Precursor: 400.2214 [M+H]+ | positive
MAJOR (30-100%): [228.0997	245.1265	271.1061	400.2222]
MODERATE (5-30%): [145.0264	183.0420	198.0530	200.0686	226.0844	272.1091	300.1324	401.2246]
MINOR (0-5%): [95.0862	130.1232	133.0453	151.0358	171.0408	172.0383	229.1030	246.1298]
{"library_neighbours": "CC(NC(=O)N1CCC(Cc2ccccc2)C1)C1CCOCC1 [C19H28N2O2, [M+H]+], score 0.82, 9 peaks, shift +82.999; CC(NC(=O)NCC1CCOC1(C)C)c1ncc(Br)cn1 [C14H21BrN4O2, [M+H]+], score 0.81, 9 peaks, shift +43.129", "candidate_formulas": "C22H32ClF2NO (+0.2 ppm), C20H28F3N3O2 (+1.9 ppm), C20H34ClN3OS (+7.5 ppm); 64 CHNOPSFCl formulas within 10 ppm", "formula": "C20H28F3N3O2", "smiles": "c1c(C2C(NC(=O)NCC3CCOC3(C)C)CCN2CC)cc(F)c(F)c1F", "instrument": "Bruker timsTOF Pro 2", "collision_energy": "20/40/60 eV combined", "ccs": "201.2"}
